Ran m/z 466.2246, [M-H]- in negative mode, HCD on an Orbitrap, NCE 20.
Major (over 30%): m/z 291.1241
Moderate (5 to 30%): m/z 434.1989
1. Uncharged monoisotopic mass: 467.2321
2. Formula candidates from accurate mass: C15H36F2N5O7P (-0.4 ppm), C28H29N5O2 (-0.5 ppm), C14H32F3N7O7 (+0.7 ppm), C27H33NO6 (+2.3 ppm), C20H33F4N5OS (-5.0 ppm); 65 CHNOPSFCl formulas within 5 ppm
3. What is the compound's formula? C28H29N5O2
4. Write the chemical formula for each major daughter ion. 434.1989 C27H24N5O-, 291.1241 C17H15N4O-
5. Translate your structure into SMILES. c12ccccc1c(CCNC(=O)CCc1c(OC)nc3c(c(C)nn3-c3ccccc3)c1C)c[nH]2
6. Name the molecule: N-[2-(1H-INDOL-3-YL)ETHYL]-3-{6-METHOXY-3,4-DIMETHYL-1-PHENYL-1H-PYRAZOLO[3,4-B]PYRIDIN-5-YL}PROPANAMIDE
